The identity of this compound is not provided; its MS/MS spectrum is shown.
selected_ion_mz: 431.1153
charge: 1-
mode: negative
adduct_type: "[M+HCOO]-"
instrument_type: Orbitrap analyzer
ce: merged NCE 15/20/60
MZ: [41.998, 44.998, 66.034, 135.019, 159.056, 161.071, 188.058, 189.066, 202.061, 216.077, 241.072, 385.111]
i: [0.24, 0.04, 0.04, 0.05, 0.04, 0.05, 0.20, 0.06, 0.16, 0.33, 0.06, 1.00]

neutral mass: 386.1190
precursor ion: C20H17F2N4O5-
fragments: 385.111 C19H15F2N4O3-, 241.072 C12H9N4O2-, 216.077 C11H10N3O2-, 202.061 C10H8N3O2-, 66.034 C4H4N-, 41.998 CNO-
neutral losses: CH2O2 (formic acid from the adduct) to 385.111
diagnostic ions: 41.998 = cyanate
formula: C19H16F2N4O3
rdbe: 13
groups: amide; benzene ring; pyridine; aryl fluoride
smiles: O=C(Cn1cc(-c2nc(C3CC3)no2)ccc1=O)NCc1ccc(F)cc1F
